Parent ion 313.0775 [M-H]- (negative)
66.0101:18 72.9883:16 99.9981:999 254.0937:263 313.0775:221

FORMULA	C15H14N4O2S
FRAGMENTS	99.9981 C2H2N3S-
SMILES	COc1ccc2ccccc2c1CNC(=O)Nc1nncs1
NAME	1-[(2-methoxynaphthalen-1-yl)methyl]-3-(1,3,4-thiadiazol-2-yl)urea
INSTRUMENT	Bruker timsTOF Pro 2
COLLISION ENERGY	stepped 20/40/60 eV
CCS	176.3
